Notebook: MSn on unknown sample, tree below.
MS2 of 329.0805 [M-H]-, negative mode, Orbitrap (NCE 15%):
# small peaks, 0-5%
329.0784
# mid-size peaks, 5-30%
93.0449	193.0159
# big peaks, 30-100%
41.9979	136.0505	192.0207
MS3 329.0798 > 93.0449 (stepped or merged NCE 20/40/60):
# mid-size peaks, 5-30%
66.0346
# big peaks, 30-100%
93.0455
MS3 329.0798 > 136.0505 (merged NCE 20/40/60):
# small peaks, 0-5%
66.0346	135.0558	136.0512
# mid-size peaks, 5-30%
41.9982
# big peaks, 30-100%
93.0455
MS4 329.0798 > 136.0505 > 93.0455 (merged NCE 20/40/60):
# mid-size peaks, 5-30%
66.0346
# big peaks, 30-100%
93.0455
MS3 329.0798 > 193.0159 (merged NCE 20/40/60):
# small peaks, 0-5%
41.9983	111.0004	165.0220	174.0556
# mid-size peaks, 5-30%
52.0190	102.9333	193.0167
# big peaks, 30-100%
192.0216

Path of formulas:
C16H14ClN4O2- -(C11H9ClN2O2)-> C5H5N2-
1. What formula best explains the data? C16H15ClN4O2
2. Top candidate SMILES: O=C(Nc1cccnc1)NC1CC(=O)N(c2ccc(Cl)cc2)C1
